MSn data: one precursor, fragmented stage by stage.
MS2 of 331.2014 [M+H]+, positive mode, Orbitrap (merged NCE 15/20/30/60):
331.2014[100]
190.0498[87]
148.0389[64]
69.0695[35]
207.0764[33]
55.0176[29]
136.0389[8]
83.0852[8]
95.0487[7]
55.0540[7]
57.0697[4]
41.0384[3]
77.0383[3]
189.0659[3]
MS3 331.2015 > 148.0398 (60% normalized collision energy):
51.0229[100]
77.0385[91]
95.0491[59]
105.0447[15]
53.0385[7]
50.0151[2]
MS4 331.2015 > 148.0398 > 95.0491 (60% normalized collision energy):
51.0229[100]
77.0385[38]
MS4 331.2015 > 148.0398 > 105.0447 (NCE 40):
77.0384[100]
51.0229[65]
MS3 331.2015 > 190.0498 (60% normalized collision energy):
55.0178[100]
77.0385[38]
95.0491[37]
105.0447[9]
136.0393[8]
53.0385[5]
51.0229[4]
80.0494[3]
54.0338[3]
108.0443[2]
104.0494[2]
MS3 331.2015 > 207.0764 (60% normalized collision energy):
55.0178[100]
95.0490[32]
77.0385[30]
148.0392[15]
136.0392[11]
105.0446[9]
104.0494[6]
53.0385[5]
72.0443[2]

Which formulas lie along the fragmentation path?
C19H27N2O3+ -(C11H21NO)-> C8H6NO2+
C19H27N2O3+ -(C9H19N)-> C10H8NO3+
C19H27N2O3+ -(C9H16)-> C10H11N2O3+
{"formula": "C19H26N2O3", "smiles": "CC1CC(NC(=O)CCn2c(=O)oc3ccccc32)CC(C)(C)C1"}
